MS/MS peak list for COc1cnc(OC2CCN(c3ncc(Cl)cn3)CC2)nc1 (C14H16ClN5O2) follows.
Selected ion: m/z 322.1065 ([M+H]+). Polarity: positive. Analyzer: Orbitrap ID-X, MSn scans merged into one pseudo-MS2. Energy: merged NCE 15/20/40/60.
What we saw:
85.9791 16
107.0477 8 C5H5N3+
115.0056 16 C4H4ClN2+
131.0005 25
142.0165 100 C5H5ClN3+
168.0323 28 C7H7ClN3+
194.0478 9 C9H9ClN3+
196.0634 83 C9H11ClN3+
